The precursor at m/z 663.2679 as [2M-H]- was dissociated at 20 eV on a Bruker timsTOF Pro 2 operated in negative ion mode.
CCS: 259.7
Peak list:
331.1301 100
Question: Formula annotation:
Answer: C17H20N2O5
